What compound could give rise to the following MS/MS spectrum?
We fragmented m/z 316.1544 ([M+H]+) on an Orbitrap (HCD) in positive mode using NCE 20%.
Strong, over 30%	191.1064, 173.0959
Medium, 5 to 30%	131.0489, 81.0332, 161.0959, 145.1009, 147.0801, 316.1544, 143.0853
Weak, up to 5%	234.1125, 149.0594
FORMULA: C18H21NO4
SMILES: COc1ccccc1C1(C(=O)NCc2ccco2)CCOCC1
